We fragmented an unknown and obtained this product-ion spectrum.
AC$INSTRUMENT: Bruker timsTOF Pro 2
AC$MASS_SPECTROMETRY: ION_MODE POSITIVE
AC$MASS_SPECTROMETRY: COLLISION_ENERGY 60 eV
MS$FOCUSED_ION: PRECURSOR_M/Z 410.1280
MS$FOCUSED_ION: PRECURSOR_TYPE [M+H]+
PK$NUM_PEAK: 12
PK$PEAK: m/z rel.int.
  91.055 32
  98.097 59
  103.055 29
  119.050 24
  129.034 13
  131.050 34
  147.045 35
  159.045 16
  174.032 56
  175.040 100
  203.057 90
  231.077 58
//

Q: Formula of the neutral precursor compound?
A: C19H23NO7S
Q: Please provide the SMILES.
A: CCOC(=O)c1oc2ccc(S(=O)(=O)N3CCCCCC3C(=O)O)cc2c1C
